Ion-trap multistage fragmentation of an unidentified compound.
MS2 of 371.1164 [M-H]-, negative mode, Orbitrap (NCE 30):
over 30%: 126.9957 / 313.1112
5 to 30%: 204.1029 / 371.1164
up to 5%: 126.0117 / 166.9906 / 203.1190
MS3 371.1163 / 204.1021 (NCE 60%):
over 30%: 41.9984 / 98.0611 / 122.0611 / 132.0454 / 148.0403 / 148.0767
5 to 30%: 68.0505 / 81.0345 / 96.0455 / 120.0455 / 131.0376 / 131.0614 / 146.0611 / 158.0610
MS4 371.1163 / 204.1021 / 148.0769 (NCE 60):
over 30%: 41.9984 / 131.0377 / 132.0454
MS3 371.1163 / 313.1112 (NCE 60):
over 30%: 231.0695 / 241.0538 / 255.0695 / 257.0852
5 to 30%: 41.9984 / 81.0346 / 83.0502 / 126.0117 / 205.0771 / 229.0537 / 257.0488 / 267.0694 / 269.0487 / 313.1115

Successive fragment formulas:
C20H20ClN2O3-, minus C8H6ClNO gives C12H14NO2-, minus C3H4O gives C9H10NO-
C20H20ClN2O3-, minus C2H2O2 gives C18H18ClN2O-
{"formula": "C20H21ClN2O3", "smiles": "c1(C)ccc(NC(=O)COc2ccc(Cl)cc2)cc1N1CCCCC1=O"}
